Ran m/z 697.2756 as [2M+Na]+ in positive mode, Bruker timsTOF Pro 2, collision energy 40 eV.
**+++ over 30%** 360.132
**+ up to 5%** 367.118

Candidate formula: C19H19N3O3. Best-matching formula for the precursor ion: C38H38N6NaO6+. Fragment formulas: 360.132 C19H19N3NaO3+. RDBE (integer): 12.
